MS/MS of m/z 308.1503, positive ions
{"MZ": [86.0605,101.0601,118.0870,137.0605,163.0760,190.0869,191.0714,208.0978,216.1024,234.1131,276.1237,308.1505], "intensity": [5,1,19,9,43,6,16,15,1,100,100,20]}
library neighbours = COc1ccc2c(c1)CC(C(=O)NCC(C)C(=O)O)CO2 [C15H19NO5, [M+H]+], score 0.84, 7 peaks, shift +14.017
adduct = [M+H]+
formula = C16H21NO5
precursor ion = C16H22NO5+
fragments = 276.1237 C15H18NO4+, 234.1131 C13H16NO3+, 163.0760 C10H11O2+
neutral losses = CH4O (methanol) to 276.1237
rdbe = 7
smiles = COC(=O)CC(C)NC(=O)C1COc2cc(OC)ccc2C1
name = methyl 3-[(7-methoxy-3,4-dihydro-2H-1-benzopyran-3-yl)formamido]butanoate
instrument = Bruker timsTOF Pro 2
collision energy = 20 eV
ccs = 167.4
